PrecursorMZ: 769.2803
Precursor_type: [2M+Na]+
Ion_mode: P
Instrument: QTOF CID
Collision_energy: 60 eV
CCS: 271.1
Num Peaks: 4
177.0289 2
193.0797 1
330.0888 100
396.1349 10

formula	C19H23N3O3S
groups	amide, imide, thiazole
smiles	Cc1nc(C(C)(C)NC(=O)CN2C(=O)C3C4C=CC(C4)C3C2=O)sc1C
